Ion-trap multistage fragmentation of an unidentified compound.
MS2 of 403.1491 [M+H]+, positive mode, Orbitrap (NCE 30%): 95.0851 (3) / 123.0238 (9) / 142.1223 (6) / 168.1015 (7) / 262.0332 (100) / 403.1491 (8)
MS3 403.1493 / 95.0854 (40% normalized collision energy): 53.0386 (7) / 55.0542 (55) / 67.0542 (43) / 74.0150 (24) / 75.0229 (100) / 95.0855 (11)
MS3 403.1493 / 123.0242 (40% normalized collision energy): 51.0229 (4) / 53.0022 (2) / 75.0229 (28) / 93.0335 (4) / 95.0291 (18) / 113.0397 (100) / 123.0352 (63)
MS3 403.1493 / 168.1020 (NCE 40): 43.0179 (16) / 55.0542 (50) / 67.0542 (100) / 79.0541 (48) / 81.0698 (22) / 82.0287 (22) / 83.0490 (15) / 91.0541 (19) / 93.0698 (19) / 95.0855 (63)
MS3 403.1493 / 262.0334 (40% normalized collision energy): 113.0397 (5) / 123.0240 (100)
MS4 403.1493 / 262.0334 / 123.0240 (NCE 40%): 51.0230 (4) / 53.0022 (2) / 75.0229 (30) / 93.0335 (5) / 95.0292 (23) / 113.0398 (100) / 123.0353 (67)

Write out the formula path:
C21H24FN2O3S+, minus C14H13FN2O3S gives C7H11+
C21H24FN2O3S+, minus C14H20N2O2S gives C7H4FO+
C21H24FN2O3S+, minus C12H10FNOS gives C9H14NO2+
C21H24FN2O3S+, minus C8H15NO gives C13H9FNO2S+, minus C6H5NOS gives C7H4FO+
Question: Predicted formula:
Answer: C21H23FN2O3S
Question: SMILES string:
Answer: Cc1cc(NC(=O)c2cccc(F)c2)sc1C(=O)N1CC(C2CCOCC2)C1
